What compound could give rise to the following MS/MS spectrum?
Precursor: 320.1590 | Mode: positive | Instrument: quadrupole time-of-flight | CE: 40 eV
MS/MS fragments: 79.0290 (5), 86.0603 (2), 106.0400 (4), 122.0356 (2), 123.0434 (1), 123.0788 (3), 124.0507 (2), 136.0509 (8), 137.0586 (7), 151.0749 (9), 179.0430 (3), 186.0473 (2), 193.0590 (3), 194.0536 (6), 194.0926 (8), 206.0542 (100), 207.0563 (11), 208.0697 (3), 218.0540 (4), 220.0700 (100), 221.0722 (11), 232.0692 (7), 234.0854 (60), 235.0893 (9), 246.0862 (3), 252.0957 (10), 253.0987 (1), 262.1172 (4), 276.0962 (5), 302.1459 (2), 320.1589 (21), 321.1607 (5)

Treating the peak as [M+H]+ leaves a neutral of 320.1590 - 1.0073 = 319.1517 Da.
There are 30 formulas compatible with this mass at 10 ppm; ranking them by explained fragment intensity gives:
C15H24F2NO2P +1.4 ppm, 91%
C14H20F3N3O2 +3.0 ppm, 91%
C12H17N9O2 +3.8 ppm, 91%
C10H22N7O3P -1.4 ppm, 90%
C17H19F2N3O +6.6 ppm, 89%
Coverage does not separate C14H20F3N3O2 from C12H17N9O2; the formula is C14H20F3N3O2 (+3.0 ppm, RDBE 5).
Identify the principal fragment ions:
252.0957 C9H13F3N3O2+, loss of C5H8
234.0854 C9H11F3N3O+, loss of C5H10O
232.0692 C9H9F3N3O+, loss of C5H12O
220.0700 C8H9F3N3O+, loss of C6H12O
206.0542 C7H7F3N3O+, loss of C7H14O
194.0926 C9H12N3O2+, loss of C5H9F3
136.0509 C6H6N3O+, loss of C8H15F3O
Substructures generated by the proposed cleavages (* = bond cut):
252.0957 *OCCCN(*)c1ccc(OCC(F)(F)F)nn1
194.0926 *Oc1ccc(N2CCCOC(*)C2)nn1
Confirmed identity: 2-(propan-2-yl)-4-[6-(2,2,2-trifluoroethoxy)pyridazin-3-yl]-1,4-oxazepane, C14H20F3N3O2, CC(C)C1CN(c2ccc(OCC(F)(F)F)nn2)CCCO1
